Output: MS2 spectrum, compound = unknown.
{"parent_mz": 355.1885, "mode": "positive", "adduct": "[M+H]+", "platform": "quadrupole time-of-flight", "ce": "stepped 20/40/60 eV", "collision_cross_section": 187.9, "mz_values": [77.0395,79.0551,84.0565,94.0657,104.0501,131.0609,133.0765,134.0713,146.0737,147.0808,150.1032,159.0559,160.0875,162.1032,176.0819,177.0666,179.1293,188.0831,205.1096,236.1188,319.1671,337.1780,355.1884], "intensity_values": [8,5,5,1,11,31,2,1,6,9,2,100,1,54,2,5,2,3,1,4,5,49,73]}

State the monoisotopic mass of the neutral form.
354.1804
Formula, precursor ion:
C18H23N6O2+
Exercise: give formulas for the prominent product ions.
337.1780 C18H21N6O+; 162.1032 C9H12N3+; 159.0559 C9H7N2O+
What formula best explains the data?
C18H22N6O2
Double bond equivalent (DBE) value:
11
Resolved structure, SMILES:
Cc1ccn2cc(C(=O)NCC3CC(c4nncn4C)CC3O)nc2c1
